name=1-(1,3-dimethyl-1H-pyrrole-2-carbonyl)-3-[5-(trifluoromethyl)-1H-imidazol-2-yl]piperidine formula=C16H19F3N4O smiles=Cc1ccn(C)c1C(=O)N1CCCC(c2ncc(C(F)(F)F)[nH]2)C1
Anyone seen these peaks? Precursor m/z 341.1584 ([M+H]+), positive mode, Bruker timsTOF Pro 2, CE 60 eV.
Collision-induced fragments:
> 67.0549   5 "C5H7+"
> 77.0392   9
> 78.0344   3 "C5H4N+"
> 93.0578   8
> 94.0656   25 "C6H8N+"
> 122.0604   100 "C7H8NO+"
> 149.0325   5 "C5H4F3N2+"
> 168.0498   3 "C8H6F2N2+"
